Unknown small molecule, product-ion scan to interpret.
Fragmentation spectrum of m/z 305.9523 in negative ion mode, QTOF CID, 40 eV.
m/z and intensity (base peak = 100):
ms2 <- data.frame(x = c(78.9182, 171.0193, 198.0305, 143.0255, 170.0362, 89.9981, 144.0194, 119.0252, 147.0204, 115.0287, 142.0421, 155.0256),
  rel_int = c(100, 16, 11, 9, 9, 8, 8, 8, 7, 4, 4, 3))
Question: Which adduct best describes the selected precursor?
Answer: [M-H]-
Question: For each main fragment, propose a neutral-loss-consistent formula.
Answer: 198.0305 C10H4N3O2-; 144.0194 C7H2N3O-; 78.9182 Br-
Question: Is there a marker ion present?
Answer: 78.9182 = bromide
Question: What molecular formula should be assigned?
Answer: C11H6BrN3O3
Question: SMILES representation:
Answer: Oc1cncc(-c2nc(-c3ccc(Br)o3)no2)c1
